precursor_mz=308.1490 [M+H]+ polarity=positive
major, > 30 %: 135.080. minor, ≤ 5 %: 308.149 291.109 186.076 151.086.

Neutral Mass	307.1420
Candidate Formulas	C16H21NO5 (-0.8 ppm), C12H17F4N5 (-0.9 ppm), C17H25NS2 (-3.6 ppm); 13 CHNOPSFCl formulas within 5 ppm
Formula	C16H21NO5
Smiles	CCOc1ccccc1CNC(=O)C1CC(C)C(C(=O)O)O1
Instrument	Orbitrap ID-X
Collision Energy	NCE 15%
